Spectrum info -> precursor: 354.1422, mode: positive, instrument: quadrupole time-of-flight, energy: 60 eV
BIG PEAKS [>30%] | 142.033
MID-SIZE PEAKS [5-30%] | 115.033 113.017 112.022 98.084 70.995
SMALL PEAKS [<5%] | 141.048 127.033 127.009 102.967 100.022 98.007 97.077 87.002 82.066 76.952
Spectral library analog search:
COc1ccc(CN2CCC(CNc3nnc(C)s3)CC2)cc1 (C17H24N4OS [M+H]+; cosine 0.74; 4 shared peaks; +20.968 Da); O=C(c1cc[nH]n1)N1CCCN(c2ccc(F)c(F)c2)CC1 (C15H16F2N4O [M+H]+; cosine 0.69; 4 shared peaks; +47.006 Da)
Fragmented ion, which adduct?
[M+H]+
Candidate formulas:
C15H15N9O2 (+0.1 ppm), C15H23N5OS2 (+1.5 ppm), C11H20F5N3O4 (-7.0 ppm), C12H24F4NO4P (-8.5 ppm); 64 CHNOPSFCl formulas within 10 ppm
Elemental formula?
C15H23N5OS2
Q: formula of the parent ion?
C15H24N5OS2+
What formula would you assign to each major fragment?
142.033 C6H8NOS+, 115.033 C4H7N2S+, 113.017 C4H5N2S+, 112.022 C5H6NS+, 98.084 C5H10N2+
Deduced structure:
CCc1nsc(N2CCCN(Cc3csc(COC)n3)CC2)n1
Name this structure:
1-(3-ethyl-1,2,4-thiadiazol-5-yl)-4-{[2-(methoxymethyl)-1,3-thiazol-4-yl]methyl}-1,4-diazepane
